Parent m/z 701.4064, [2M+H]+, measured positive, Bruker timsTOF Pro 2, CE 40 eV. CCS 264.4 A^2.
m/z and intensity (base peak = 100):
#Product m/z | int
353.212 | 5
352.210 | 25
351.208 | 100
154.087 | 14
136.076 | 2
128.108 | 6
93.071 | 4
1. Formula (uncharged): C22H26N2O2
2. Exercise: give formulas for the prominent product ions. 351.208 C22H27N2O2+; 154.087 C8H12NO2+; 128.108 C7H14NO+; 93.071 C7H9+
3. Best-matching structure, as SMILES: O=C(NCCc1cccc(-c2ccccc2)c1)N1C2CCC1CC(O)C2
